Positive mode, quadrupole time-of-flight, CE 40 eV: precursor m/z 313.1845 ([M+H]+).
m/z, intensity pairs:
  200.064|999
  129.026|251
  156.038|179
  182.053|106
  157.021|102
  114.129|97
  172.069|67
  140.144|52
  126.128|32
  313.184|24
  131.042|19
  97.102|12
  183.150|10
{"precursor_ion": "C15H23F2N4O+", "fragments": "200.064 C8H8F2N3O+; 156.038 C6H4F2N3+; 129.026 C5H3F2N2+", "formula": "C15H22F2N4O", "groups": "amide; tertiary amine; piperidine; pyrimidine", "smiles": "CC1(C)CCCN(CCNC(=O)c2cc(C(F)F)ncn2)C1"}
